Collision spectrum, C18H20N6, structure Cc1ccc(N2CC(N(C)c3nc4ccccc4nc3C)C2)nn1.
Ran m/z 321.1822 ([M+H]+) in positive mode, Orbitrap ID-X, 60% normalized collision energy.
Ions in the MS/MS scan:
109.076 100
132.055 12 C7H6N3+
136.087 42 C7H10N3+
146.071 31 C8H8N3+
150.102 10 C8H12N3+
190.134 16
198.102 9 C12H12N3+
321.180 22 C18H21N6+
